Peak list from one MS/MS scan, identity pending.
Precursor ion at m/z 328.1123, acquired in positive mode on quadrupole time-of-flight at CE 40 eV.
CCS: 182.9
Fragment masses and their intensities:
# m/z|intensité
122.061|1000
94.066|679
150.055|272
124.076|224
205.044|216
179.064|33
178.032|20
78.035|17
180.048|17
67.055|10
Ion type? [M+H]+
Neutral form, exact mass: 327.1041
Formula, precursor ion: C17H18N3O2S+
Annotate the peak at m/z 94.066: C6H8N+
What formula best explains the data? C17H17N3O2S
Rings/DBs: 11
Give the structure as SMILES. n1c(C2CC2)oc(C(=O)Nc2nc3c(C)cc(C)cc3s2)c1C
